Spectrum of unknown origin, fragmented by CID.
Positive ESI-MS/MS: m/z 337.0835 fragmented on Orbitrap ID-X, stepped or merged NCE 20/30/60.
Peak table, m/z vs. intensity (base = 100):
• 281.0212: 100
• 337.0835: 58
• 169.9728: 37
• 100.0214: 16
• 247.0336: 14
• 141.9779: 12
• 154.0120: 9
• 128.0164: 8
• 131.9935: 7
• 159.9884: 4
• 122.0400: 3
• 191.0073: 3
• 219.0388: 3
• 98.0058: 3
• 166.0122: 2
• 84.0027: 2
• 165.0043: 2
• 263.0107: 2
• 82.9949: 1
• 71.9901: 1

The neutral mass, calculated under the [M+H]+ assumption, is 337.0835 - 1.0073 = 336.0762 Da.
Entry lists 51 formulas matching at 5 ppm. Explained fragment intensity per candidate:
C14H19F2O3PS +0.5 ppm, 73%
C16H17FN2OS2 -1.2 ppm, 100%
C10H16F4N2O4S -1.4 ppm, 83%
C16H17FN2OS2 explains the most fragment signal, so it is taken as the formula (-1.2 ppm, 9 rings plus double bonds).
Diagnostic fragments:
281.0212 C12H10FN2OS2+, loss of C4H8
247.0336 C12H8FN2OS+, loss of C4H10S
169.9728 C6H4NOS2+, loss of C10H14FN
Fragmentation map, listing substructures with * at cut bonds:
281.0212 *Sc1nc2c(c(=O)n1-c1ccc(F)cc1)SCC2
247.0336 *c1nc2c(c(=O)n1-c1ccc(F)cc1)SCC2
It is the C16H17FN2OS2 compound drawn as CCC(C)Sc1nc2c(c(=O)n1-c1ccc(F)cc1)SCC2.
